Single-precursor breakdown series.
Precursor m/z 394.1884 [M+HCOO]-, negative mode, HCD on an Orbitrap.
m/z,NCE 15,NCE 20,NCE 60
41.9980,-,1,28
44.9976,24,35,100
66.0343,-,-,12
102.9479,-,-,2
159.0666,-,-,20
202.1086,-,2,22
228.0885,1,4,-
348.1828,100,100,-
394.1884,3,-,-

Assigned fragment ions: 348.1828 C20H22N5O-; 66.0343 C4H4N-; 41.9980 CNO-
What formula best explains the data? C20H23N5O
Identify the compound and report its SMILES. CCC(C(=O)NCCNc1ccc(-n2cccc2)nn1)c1ccccc1
